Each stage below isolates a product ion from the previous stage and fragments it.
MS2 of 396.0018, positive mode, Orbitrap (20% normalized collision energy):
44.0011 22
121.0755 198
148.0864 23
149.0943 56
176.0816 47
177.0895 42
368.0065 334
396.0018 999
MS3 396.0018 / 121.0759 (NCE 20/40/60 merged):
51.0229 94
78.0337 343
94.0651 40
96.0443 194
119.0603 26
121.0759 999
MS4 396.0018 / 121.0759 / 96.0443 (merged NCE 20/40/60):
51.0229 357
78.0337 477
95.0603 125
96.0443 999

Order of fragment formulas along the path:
C15H15BrN3O3S+, minus C8H6BrNO3S gives C7H9N2+
By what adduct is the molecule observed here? [M+H]+
Empirical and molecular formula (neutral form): C15H14BrN3O3S
In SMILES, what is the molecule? O=C1CN(S(=O)(=O)c2ccc(Br)cc2)CCN1c1ccccn1
